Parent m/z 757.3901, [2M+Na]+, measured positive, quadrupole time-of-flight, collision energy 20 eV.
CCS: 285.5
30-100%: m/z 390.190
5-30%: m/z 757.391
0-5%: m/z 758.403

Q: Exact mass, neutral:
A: 367.2008
Q: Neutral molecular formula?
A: C20H25N5O2
Q: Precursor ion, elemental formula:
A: C40H50N10NaO4+
Q: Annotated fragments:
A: 390.190 C20H25N5NaO2+
